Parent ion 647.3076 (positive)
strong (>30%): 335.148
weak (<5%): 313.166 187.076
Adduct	[2M+Na]+
Neutral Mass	312.1586
Formula	C17H20N4O2
Precursor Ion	C34H40N8NaO4+
Fragments	335.148 C17H20N4NaO2+
Smiles	CCn1cnnc1CNC(=O)c1oc2c(C)ccc(C)c2c1C
Instrument	Bruker timsTOF Pro 2
Collision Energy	stepped 20/40/60 eV
Ccs	247.3
